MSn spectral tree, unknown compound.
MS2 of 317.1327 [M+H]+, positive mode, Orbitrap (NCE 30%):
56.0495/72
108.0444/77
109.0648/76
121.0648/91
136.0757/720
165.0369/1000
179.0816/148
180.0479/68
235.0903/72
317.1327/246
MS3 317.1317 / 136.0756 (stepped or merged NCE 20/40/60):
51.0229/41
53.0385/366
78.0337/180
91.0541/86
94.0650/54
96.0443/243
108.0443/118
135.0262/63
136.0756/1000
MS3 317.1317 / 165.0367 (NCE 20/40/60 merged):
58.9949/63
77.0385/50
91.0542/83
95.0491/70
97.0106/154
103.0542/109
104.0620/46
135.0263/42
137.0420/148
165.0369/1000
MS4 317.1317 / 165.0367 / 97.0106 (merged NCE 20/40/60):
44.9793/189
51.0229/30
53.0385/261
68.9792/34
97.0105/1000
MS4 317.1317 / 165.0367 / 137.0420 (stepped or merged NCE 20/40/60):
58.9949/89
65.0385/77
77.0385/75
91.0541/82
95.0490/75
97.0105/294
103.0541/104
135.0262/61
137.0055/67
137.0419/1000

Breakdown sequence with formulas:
C17H21N2O2S+, minus C9H11NOS gives C8H10NO+
C17H21N2O2S+, minus C8H12N2O gives C9H9OS+, minus C4H4O gives C5H5S+
C17H21N2O2S+, minus C8H12N2O gives C9H9OS+, minus CO gives C8H9S+
Which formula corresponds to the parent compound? C17H20N2O2S
Which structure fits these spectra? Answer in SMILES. CCC(=NNC(=O)c1csc2c1CCCC2)c1ccc(C)o1
